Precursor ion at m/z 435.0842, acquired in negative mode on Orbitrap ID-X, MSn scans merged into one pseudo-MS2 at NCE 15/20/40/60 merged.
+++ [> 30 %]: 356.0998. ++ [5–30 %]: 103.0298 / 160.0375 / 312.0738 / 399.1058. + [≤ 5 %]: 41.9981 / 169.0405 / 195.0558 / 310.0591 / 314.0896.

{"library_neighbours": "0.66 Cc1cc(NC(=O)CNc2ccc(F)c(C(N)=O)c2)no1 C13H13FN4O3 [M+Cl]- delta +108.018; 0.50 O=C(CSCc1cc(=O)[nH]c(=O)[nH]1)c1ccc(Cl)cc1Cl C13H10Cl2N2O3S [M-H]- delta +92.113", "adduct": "[M+Cl]-", "formula": "C20H15F3N4O2", "fragments": "399.1058 C20H14F3N4O2-, 356.0998 C19H13F3N3O-, 160.0375 C7H5F3N-, 103.0298 C6H3N2-, 41.9981 CNO-", "neutral_losses": "ClH (hydrogen chloride) to 399.1058", "diagnostic_ions": "41.9981 = cyanate", "smiles": "CC(=O)C1=C(C)N(c2cccc(C(F)(F)F)c2)C(=O)NC1c1ccc(C#N)nc1"}
